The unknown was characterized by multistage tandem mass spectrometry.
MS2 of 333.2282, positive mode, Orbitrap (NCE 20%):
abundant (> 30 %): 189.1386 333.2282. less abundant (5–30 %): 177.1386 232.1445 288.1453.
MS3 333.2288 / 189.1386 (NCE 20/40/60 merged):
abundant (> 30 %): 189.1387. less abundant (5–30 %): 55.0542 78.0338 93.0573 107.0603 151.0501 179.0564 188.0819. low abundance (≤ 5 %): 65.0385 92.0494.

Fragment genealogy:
C18H29N4O2+, minus C6H12N2O2 gives C12H17N2+
ADDUCT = [M+H]+
FORMULA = C18H28N4O2
SMILES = CC1CCN(c2ccc(CNC(=O)N3CCC(O)CC3)cn2)CC1
